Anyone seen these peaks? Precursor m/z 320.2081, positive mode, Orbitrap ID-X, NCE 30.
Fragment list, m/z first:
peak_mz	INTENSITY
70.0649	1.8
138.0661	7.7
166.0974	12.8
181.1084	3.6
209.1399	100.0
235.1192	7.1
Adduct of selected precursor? [M+H]+. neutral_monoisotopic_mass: 319.2008. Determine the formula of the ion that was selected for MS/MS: C16H26N5O2+. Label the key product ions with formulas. 209.1399 C10H17N4O+, 166.0974 C8H12N3O+, 138.0661 C6H8N3O+. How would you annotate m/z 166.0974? C8H12N3O+. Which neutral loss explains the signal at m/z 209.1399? C6H9NO. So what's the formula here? C16H25N5O2. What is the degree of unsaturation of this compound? 7. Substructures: urea; piperazine. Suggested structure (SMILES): CCOc1ccc(N2CCN(C(=O)NC3CCCC3)CC2)nn1.
